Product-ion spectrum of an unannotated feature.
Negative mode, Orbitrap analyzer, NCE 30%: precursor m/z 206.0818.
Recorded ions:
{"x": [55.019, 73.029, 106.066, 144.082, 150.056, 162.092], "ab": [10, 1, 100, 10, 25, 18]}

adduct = [M-H]-
neutral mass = 207.0895
fragments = 162.092 C10H12NO-, 150.056 C8H8NO2-, 144.082 C10H10N-, 106.066 C7H8N-, 55.019 C3H3O-
formula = C11H13NO3
groups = carboxylic acid; amide; benzene ring
smiles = O=C(CC)Nc1c(C)cccc1C(=O)O
